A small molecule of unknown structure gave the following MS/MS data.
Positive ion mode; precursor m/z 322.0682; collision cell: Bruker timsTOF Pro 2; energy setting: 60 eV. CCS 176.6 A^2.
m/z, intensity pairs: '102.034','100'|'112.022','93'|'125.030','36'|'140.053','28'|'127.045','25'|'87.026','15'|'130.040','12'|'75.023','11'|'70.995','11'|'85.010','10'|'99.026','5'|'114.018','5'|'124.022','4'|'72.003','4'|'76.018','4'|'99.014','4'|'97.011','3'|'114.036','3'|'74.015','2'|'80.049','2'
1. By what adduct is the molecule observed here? [M+H]+
2. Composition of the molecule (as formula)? C14H15N3O2S2
3. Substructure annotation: nitrile, sulfonamide, benzene ring, thiazole
4. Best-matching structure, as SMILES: CCc1cnc(CCNS(=O)(=O)c2cccc(C#N)c2)s1
5. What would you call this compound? 3-cyano-N-[2-(5-ethyl-1,3-thiazol-2-yl)ethyl]benzene-1-sulfonamide
